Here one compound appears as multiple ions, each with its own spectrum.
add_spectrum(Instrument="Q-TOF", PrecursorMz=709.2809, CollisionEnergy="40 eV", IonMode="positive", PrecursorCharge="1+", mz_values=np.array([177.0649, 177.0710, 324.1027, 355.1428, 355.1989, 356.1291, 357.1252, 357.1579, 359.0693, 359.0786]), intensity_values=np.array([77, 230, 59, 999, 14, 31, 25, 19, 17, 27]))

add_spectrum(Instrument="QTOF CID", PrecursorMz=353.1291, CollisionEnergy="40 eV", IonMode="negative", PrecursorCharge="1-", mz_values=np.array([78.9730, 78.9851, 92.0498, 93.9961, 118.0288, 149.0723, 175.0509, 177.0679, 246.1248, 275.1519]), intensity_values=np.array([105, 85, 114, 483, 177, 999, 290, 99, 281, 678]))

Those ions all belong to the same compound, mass 354.1368 from 709.2809 as [2M+H]+, 354.1364 from 353.1291 as [M-H]-.
{"formula": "C15H22N4O4S", "fragments": "from the [M-H]- precursor, 275.1519 C14H19N4O2-, 246.1248 C13H16N3O2-, 149.0723 C8H9N2O-, 118.0288 C7H4NO-, 93.9961 CH4NO2S-", "smiles": "CNC(=O)c1cccc(NC(=O)CN2CCN(S(C)(=O)=O)CC2)c1", "name": "3-[2-(4-methanesulfonylpiperazin-1-yl)acetamido]-N-methylbenzamide"}
